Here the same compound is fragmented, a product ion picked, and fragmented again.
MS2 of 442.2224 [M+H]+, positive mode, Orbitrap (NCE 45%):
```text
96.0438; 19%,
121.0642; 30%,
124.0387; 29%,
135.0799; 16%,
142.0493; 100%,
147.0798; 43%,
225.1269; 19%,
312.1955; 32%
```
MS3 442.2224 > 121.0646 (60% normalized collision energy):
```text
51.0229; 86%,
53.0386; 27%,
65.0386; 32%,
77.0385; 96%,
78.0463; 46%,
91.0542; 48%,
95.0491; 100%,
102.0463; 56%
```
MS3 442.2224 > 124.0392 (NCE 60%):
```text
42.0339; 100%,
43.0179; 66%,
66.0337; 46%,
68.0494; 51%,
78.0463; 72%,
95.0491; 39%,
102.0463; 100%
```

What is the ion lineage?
C25H32NO6+ -(C17H23NO5)-> C8H9O+
C25H32NO6+ -(C19H26O4)-> C6H6NO2+
1. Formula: C25H31NO6
2. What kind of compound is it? Steroids and steroid derivatives / Pregnane steroids
3. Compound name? Deflazacort
4. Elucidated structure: CC(=O)OCC(=O)C12N=C(C)OC1CC1C3CCC4=CC(=O)C=CC4(C)C3C(O)CC12C
